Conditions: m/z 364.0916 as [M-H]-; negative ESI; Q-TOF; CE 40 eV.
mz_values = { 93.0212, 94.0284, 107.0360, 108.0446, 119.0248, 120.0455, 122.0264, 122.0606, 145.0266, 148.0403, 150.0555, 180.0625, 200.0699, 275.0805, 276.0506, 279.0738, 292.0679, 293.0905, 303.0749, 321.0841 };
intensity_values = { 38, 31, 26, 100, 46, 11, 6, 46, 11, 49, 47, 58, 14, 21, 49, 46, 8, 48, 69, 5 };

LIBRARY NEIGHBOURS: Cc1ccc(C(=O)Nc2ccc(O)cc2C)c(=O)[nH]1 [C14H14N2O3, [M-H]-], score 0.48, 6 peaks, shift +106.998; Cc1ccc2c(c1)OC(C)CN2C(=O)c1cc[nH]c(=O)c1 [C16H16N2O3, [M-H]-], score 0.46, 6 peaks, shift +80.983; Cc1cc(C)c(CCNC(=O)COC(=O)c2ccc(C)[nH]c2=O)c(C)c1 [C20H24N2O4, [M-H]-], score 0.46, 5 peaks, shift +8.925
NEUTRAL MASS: 365.0987
FORMULA: C17H14F3N3O3
SMILES: O=C1NCCN(C(=O)c2ncccc2O)C1c1ccc(C(F)(F)F)cc1
